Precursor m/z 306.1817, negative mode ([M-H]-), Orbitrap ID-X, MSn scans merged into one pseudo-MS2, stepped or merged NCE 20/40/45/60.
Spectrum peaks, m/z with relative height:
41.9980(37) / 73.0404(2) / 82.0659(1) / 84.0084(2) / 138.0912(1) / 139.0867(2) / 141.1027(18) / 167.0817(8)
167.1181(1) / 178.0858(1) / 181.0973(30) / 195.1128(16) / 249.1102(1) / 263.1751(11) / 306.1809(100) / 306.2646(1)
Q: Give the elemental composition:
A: C16H25N3O3
Q: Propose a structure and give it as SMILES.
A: CC1CCCCC12NC(=O)N(CC(=O)NC1CCCC1)C2=O
